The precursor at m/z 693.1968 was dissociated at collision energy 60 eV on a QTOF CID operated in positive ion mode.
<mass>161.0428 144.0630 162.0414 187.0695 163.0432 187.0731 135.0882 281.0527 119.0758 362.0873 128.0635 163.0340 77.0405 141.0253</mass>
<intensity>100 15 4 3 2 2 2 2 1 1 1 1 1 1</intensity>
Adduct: [2M+H]+
Formula: C15H17F3N2O2S
Fragments: 144.0630 C4H9F3NO+
Smiles: CC(NC(=O)NCCC(O)C(F)(F)F)c1csc2ccccc12
